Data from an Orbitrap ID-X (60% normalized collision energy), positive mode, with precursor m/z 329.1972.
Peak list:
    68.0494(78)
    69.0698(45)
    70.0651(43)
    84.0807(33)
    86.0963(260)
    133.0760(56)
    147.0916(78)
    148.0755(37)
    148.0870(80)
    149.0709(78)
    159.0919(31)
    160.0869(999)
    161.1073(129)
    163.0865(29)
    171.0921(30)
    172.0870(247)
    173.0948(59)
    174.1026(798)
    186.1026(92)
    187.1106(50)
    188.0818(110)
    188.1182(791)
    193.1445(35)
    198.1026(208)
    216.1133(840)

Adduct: [M+H]+
Formula: C18H24N4O2
Smiles: Cc1cc(C)c(C#N)c(N2CCOC(C(=O)N3CCCCC3)C2)n1
